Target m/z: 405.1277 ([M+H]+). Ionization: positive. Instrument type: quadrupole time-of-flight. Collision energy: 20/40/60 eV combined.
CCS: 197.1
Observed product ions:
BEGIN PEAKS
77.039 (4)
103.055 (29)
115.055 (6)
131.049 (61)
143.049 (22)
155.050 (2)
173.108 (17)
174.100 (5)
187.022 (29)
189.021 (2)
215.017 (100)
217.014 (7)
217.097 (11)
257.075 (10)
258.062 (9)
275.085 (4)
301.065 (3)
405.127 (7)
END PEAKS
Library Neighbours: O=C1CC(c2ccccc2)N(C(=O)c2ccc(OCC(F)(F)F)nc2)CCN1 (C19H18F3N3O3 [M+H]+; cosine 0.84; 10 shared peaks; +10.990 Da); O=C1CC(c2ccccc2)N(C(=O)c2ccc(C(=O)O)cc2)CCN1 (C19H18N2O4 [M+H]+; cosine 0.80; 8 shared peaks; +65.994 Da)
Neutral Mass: 404.1195
Candidate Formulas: C20H27ClF2S2 (-1.6 ppm), C23H20N2O3S (+2.4 ppm), C19H24F3O2PS (+4.3 ppm), C17H17FN6O5 (-10.0 ppm); 187 CHNOPSFCl formulas within 10 ppm
Formula: C23H20N2O3S
Smiles: O=C1CC(c2ccccc2)N(C(=O)c2cc3c(s2)-c2ccccc2OC3)CCN1
